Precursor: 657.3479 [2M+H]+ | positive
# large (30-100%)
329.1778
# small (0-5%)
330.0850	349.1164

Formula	C18H21FN4O
Instrument	Bruker timsTOF Pro 2
Collision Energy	20 eV
Ccs	251.2
